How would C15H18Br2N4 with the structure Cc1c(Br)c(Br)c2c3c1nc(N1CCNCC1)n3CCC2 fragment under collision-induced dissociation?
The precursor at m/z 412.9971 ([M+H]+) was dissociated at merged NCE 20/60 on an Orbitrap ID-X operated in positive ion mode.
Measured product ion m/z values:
s [>30%] | 70.0649 412.9974
m [5-30%] | 44.0494 212.1182 250.0099 265.0212 278.0294 290.0299 315.9086 341.9242 343.9400 355.9402 369.9559 384.9669
w [<5%] | 184.0870 261.9983
